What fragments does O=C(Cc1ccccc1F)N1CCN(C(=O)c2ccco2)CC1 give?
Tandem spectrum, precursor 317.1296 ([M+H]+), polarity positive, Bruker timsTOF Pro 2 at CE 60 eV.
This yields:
```
83.0292;15%
95.0130;100% [C5H3O2+]
109.0453;87% [C7H6F+]
138.0554;6% [C7H8NO2+]
```
Ion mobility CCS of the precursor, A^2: 172.4
